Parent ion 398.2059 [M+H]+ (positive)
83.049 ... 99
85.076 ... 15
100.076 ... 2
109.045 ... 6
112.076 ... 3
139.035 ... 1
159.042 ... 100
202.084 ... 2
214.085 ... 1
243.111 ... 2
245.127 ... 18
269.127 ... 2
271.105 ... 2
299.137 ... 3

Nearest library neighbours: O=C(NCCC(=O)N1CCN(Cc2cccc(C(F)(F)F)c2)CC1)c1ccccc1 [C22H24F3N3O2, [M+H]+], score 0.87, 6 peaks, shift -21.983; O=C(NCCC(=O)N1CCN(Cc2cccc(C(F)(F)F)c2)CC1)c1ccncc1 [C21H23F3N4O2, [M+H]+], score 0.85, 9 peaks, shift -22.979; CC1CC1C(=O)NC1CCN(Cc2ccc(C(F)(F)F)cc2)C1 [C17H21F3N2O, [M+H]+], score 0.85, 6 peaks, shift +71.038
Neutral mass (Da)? 397.1977
Proposed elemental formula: C20H26F3N3O2
Structure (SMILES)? CC1CC1C(=O)NCCC(=O)N1CCN(Cc2ccc(C(F)(F)F)cc2)CC1
MS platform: Bruker timsTOF Pro 2
Which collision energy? 60 eV
CCS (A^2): 189.3
